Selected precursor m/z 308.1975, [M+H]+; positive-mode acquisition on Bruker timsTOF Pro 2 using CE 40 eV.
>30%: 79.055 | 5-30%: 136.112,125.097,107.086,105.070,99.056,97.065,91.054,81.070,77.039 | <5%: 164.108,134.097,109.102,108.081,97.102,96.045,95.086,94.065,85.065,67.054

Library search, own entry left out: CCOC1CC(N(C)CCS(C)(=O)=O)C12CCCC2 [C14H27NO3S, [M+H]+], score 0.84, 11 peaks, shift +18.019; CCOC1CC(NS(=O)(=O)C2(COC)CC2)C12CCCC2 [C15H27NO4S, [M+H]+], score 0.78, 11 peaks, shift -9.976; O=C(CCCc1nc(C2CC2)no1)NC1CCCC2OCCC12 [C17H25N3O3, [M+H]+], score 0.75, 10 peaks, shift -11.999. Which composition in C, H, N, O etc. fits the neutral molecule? C16H25N3O3. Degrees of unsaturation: 6. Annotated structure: C1CCC2(C1)C(NCC(=O)Nc1cc(C)on1)CC2OCC.
